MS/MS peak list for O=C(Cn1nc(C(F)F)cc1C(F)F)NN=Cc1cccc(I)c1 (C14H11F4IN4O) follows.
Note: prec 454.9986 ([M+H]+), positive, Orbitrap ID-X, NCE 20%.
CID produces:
# Tall, over 30%
229.945 [C7H5IN+], 286.967 [C9H8IN2O+], 386.991 [C13H10F2IN4+]
# Medium, 5 to 30%
158.053 [C6H6F2N3+], 186.047, 204.037 [C7H5F3N3O+], 206.053, 258.971, 414.987 [C14H10F2IN4O+], 434.993 [C14H11F3IN4O+], 454.997 [C14H12F4IN4O+]
